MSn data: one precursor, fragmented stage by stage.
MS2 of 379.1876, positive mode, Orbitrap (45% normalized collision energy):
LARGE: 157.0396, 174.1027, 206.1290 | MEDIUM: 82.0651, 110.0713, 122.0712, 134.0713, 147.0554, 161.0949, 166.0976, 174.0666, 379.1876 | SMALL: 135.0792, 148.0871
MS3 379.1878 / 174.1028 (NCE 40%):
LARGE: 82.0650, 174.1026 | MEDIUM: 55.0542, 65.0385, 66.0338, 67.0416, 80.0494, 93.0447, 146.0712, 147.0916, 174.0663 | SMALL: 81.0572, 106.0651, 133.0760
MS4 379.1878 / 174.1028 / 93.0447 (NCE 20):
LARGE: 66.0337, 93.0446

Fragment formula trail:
C20H23N6O2+, minus C10H11N3O2 gives C10H12N3+, minus C5H7N gives C5H5N2+
Question: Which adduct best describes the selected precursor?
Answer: [M+H]+
Question: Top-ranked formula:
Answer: C20H22N6O2
Question: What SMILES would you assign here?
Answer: COC1CC(CNC(=O)c2cnc3cnccc3c2)N(c2cc(C)ncn2)C1
